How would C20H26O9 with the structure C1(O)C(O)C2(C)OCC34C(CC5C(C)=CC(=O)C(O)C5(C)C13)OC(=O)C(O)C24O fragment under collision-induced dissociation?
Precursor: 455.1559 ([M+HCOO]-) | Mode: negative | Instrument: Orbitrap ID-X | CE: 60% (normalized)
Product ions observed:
ion 44.998: 60 (CHO2-)
ion 71.050: 29 (C4H7O-)
ion 75.008: 41 (C2H3O3-)
ion 121.065: 24 (C8H9O-)
ion 137.061: 57 (C8H9O2-)
ion 139.076: 19 (C8H11O2-)
ion 211.112: 52
ion 213.128: 23
ion 253.123: 32
ion 271.133: 100 (C17H19O3-)
ion 289.144: 35 (C17H21O4-)
ion 373.128: 40 (C20H21O7-)
